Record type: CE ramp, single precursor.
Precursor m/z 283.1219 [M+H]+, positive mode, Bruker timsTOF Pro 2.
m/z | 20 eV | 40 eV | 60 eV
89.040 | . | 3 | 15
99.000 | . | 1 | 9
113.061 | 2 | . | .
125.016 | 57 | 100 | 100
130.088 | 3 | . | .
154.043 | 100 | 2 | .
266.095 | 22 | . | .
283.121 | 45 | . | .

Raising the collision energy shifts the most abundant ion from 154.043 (C8H9ClN+) to 125.016 (C7H6Cl+).
Which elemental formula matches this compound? C14H19ClN2O2. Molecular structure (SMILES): NC(=O)C1(CNCc2ccc(Cl)cc2)CCOCC1.
